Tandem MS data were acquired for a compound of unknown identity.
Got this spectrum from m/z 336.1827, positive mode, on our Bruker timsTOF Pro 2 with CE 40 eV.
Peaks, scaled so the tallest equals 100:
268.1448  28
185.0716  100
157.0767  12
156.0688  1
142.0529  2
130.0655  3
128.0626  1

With [M+H]+ as the ion type, we get M = 336.1827 - 1.0073 = 335.1754.
Q: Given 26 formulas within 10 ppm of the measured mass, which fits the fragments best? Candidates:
C11H23ClFN9 +1.6 ppm, 90%
C19H21N5O +2.4 ppm, 100%
C14H21F4N5 +6.3 ppm, 90%
C19H21N5O explains the most fragment signal, so it is taken as the formula (+2.4 ppm, 12 rings plus double bonds).
Annotated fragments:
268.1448 C16H18N3O+, loss of C3H4N2
185.0716 C11H9N2O+, loss of C8H13N3
157.0767 C10H9N2+, loss of C9H13N3O
130.0655 C9H8N+, loss of C10H14N4O
It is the C19H21N5O compound drawn as Cc1cnn(-c2ccc(C(=O)N3CCCC3Cn3cccn3)cc2)c1.
Note: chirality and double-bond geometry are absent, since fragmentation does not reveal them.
